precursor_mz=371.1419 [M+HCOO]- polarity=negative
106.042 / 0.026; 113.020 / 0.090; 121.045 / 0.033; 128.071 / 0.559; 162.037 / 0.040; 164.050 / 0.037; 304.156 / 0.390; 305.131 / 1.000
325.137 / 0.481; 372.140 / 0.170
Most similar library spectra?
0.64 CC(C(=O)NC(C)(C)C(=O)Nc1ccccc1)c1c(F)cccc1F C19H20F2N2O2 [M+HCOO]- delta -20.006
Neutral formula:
C16H20F2N2O3
Translate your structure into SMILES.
COC(=O)N1CCC(NC(=O)CCc2cccc(F)c2F)CC1
Instrument:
Bruker timsTOF Pro 2
CE:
20/40/60 eV combined
CCS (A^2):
188.5
